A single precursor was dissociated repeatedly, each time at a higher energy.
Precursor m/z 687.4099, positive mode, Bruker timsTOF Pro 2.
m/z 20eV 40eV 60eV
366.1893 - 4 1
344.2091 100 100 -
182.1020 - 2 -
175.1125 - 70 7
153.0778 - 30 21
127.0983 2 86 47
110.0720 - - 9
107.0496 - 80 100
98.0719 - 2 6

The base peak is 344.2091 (C18H26N5O2+) when the collision energy is low and 107.0496 (C7H7O+) when it is high.
adduct: [2M+H]+
fragments: 344.2091 C18H26N5O2+; 175.1125 C12H15O+; 153.0778 C6H9N4O+; 127.0983 C5H11N4+; 107.0496 C7H7O+
formula: C18H25N5O2
name: 1-{[4-(cyclopentyloxy)phenyl]methyl}-3-[(4-ethyl-4H-1,2,4-triazol-3-yl)methyl]urea
smiles: CCn1cnnc1CNC(=O)NCc1ccc(OC2CCCC2)cc1
